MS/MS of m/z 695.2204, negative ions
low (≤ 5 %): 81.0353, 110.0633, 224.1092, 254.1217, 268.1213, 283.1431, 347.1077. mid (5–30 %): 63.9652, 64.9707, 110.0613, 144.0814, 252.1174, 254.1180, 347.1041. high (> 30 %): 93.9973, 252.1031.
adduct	[2M-H]-
neutral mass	348.1144
formula	C17H20N2O4S
smiles	c1(C(=O)NCC2(c3ccccc3)CC2)cc(S(=O)(=O)NC)oc1C
instrument	Bruker timsTOF Pro 2
collision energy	60 eV
ccs	250.1
